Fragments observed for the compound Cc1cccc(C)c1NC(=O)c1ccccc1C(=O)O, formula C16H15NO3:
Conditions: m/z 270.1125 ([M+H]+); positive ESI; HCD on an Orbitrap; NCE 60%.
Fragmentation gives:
mz,intensity,formula
65.0384,239,
77.0384,25,C6H5+
79.0540,223,C6H7+
93.0333,99,C6H5O+
95.0490,99,C6H7O+
103.0541,125,C8H7+
105.0334,33,C7H5O+
105.0697,388,C8H9+
106.0650,66,C7H8N+
107.0728,454,C7H9N+
111.0439,88,
121.0283,453,C7H5O2+
122.0964,446,C8H12N+
123.0804,23,
130.0287,88,C8H4NO+
133.0284,144,C8H5O2+
149.0233,999,C8H5O3+
219.0685,23,C15H9NO+
